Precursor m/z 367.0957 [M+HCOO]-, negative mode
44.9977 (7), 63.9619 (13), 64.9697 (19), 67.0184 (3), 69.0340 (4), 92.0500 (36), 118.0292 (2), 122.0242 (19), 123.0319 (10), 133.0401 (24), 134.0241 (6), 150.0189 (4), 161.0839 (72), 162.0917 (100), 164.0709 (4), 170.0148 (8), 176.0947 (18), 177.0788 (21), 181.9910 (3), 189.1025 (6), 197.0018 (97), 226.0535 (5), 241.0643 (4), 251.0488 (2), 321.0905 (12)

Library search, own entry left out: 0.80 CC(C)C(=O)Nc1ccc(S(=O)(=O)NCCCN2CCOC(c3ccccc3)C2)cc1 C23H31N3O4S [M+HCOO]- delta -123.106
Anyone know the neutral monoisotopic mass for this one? 322.0987
Possible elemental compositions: C16H19FN2S2 (+0.4 ppm), C9H19N6O3PS (-0.6 ppm), C7H17ClF2N6O4 (+2.2 ppm), C13H20F2N2OS2 (-3.1 ppm), C15H18N2O4S (-3.8 ppm); 34 CHNOPSFCl formulas within 5 ppm
Molecular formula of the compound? C15H18N2O4S
Which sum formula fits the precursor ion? C16H19N2O6S-
SMILES: CCCC(=O)Nc1ccc(S(=O)(=O)NCc2ccco2)cc1
Which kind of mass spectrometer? Orbitrap ID-X
CE: NCE 60%
